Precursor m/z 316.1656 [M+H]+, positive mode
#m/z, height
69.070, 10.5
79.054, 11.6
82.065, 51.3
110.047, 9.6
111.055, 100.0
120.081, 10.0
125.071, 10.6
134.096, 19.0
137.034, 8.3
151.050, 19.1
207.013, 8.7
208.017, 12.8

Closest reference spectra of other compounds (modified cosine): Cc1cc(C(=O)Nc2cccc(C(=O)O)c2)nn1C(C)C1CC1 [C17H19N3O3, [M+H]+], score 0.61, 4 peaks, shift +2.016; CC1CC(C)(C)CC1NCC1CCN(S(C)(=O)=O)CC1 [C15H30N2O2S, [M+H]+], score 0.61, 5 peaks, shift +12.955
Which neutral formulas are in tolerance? C17H21N3O3 (+0.1 ppm), C15H23F2N3S (+0.8 ppm), C10H21N9OS (-2.1 ppm), C12H21F4N3O2 (+4.2 ppm); 16 CHNOPSFCl formulas within 5 ppm
Give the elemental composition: C17H21N3O3
Identity: EiM08-38832
Annotated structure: COc1ncccc1NC(=O)CC1(n2cccc2)CCOCC1
Instrument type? Orbitrap ID-X
Energy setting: NCE 60
